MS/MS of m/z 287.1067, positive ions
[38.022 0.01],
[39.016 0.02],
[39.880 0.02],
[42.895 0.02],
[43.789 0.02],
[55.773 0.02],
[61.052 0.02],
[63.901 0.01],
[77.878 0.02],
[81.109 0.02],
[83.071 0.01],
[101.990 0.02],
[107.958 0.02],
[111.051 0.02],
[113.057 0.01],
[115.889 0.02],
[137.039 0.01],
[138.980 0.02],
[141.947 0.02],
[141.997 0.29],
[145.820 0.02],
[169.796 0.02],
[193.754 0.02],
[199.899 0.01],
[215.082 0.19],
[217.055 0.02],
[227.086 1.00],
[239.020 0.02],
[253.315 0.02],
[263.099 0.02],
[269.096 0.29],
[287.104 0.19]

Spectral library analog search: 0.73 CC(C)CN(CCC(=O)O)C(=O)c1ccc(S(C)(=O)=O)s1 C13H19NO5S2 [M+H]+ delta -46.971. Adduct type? [M+H]+. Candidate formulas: C12H18N2O4S (+2.4 ppm), C11H20ClFO5 (+3.8 ppm), C10H21ClFN2O2P (-6.6 ppm); 40 CHNOPSFCl formulas within 10 ppm. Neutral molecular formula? C12H18N2O4S. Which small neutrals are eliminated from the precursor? H2O (water) to 269.096; C2H4O2 (acetic acid) to 227.086. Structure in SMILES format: COc1cc(C(=O)N(CCC(=O)O)CC(C)C)sn1. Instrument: Bruker timsTOF Pro 2. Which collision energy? 20 eV. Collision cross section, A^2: 230.5.
